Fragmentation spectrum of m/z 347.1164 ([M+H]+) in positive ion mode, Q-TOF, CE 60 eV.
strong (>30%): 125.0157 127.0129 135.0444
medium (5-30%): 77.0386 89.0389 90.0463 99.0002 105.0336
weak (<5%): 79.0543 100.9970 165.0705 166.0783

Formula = C18H19ClN2O3
Smiles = CN(CC(=O)NCc1ccc2c(c1)OCO2)Cc1ccc(Cl)cc1
